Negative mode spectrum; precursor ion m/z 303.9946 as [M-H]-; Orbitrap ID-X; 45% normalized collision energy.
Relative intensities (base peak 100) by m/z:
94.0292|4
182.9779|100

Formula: C13H8ClN3O2S
Smiles: O=C(Nc1nc2c(Cl)cccc2s1)c1ccc[nH]c1=O
